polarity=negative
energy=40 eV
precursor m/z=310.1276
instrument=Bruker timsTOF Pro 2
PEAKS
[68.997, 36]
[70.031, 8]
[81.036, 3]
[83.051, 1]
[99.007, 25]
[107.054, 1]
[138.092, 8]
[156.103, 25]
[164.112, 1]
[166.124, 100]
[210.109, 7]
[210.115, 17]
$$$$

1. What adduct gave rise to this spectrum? [M-H]-
2. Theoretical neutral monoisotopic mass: 311.1344
3. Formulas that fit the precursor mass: C13H20F3NO4 (+1.4 ppm), C9H19F2N7OS (+2.9 ppm), C13H21ClF3N3 (-8.8 ppm); 28 CHNOPSFCl formulas within 10 ppm
4. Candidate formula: C13H20F3NO4
5. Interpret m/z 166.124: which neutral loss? C3H3F3O3
6. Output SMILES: O=C(O)CCC1CCCCN1C(=O)CCOCC(F)(F)F
